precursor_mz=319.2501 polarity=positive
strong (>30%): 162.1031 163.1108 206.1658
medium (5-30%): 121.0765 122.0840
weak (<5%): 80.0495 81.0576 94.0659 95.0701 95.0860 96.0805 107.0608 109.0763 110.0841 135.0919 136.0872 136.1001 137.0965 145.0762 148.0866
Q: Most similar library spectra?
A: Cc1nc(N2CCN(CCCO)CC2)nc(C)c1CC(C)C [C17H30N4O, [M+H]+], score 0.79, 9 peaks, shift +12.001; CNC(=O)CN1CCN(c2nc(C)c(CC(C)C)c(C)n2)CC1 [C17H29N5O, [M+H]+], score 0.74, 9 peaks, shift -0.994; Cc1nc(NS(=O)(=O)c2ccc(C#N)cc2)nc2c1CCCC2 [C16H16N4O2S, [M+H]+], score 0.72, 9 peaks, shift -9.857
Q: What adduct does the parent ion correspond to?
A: [M+H]+
Q: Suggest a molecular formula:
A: C18H30N4O
Q: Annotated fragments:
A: 206.1658 C12H20N3+; 162.1031 C9H12N3+; 122.0840 C7H10N2+
Q: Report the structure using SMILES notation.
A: Cc1nc(NC(C)C(=O)N2CCCCC2)nc(C)c1CC(C)C
Q: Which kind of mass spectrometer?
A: Bruker timsTOF Pro 2
Q: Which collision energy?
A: 60 eV
Q: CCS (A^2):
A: 184.1
